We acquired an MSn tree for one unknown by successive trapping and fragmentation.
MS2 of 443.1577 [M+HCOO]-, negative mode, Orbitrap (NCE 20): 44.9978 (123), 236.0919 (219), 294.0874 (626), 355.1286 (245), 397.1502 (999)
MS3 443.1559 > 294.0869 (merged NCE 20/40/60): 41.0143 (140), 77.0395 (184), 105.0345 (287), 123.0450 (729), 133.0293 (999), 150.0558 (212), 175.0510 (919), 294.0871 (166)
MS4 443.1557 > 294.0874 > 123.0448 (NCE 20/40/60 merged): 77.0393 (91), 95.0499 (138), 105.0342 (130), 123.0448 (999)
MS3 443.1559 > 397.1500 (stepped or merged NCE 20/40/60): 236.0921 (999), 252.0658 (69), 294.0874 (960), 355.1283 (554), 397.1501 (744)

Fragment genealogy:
C21H23N4O7- -(C5H11NO4)-> C16H12N3O3- -(C9H5N3O)-> C7H7O2-
C21H23N4O7- -(CH2O2)-> C20H21N4O5-
Formula: C20H22N4O5
Smiles: CN(C)C(=O)COC(=O)Cc1ccc(OC(=O)c2ccc(N=C(N)N)cc2)cc1
Name: Camostat Mesilate
